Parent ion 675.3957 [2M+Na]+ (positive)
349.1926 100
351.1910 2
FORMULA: C17H30N2O2S
INSTRUMENT: Bruker timsTOF Pro 2
COLLISION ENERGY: 20/40/60 eV combined
CCS: 254.6
